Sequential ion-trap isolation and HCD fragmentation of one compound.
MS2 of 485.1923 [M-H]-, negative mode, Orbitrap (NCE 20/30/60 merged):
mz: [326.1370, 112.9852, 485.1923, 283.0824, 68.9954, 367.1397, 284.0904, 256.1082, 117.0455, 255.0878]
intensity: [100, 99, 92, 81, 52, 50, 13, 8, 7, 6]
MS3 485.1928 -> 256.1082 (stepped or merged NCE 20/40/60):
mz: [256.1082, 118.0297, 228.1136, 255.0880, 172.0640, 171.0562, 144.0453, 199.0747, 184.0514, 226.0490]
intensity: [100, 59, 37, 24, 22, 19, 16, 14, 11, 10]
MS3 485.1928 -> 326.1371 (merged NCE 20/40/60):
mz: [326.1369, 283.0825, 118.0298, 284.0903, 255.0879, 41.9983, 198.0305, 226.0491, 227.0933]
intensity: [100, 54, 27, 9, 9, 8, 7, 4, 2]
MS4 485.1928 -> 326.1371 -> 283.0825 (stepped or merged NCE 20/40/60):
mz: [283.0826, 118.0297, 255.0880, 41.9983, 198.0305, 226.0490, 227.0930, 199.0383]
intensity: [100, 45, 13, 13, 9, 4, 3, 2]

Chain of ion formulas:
C26H25N6O4- -(C9H7N2O)-> C17H18N4O3- -(C3H7)-> C14H11N4O3-
Q: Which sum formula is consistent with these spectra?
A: C26H26N6O4
Q: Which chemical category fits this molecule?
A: Purines and purine derivatives
Q: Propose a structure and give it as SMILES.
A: CCCn1c(=O)c2[nH]c(-c3ccc(OCC(=O)Nc4ccc(C#N)cc4)cc3)nc2n(CCC)c1=O
Q: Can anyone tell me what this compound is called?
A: N-(4-cyanophenyl)-2-[4-(2,6-dioxo-1,3-dipropyl-9H-purin-8-yl)phenoxy]acetamide
